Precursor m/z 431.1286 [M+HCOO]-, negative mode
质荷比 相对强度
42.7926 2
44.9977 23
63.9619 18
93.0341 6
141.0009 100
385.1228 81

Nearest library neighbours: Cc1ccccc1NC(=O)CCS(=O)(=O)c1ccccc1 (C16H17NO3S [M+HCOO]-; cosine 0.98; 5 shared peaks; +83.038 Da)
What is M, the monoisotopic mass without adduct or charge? 386.1300
Which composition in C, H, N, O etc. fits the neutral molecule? C20H22N2O4S
The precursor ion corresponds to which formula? C21H23N2O6S-
Annotate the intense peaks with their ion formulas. 385.1228 C20H21N2O4S-, 141.0009 C6H5O2S-, 63.9619 O2S-
Detected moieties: amide; sulfone; benzene ring
Enter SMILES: c1(C(=O)N(C)C)cccc(C(=O)NC2CC(S(=O)(=O)c3ccccc3)C2)c1
Name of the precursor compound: N1,N1-dimethyl-N3-[(1r,3r)-3-(benzenesulfonyl)cyclobutyl]benzene-1,3-dicarboxamide
MS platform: Orbitrap ID-X
Energy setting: NCE 15/20/60 merged
